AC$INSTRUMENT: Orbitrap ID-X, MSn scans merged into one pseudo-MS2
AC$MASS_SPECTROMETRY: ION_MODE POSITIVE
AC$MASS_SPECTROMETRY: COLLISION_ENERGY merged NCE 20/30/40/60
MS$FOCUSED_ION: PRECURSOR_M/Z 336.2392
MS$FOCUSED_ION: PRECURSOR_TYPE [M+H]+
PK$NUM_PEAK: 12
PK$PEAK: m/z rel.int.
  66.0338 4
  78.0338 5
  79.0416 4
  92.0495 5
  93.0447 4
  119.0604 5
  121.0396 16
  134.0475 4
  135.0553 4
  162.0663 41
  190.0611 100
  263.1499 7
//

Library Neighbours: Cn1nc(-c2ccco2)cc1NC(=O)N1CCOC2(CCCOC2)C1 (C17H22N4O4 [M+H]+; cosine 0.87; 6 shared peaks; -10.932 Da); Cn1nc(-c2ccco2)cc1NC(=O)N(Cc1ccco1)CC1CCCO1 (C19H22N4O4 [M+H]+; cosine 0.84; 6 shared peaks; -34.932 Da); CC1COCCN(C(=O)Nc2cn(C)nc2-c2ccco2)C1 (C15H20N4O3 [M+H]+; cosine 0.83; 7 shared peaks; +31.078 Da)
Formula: C17H29N5O2
Precursor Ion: C17H30N5O2+
Rdbe: 6
Smiles: CCN(CC)C(=O)Nc1cc(NC(=O)N(CC)CC)c(C)nc1C
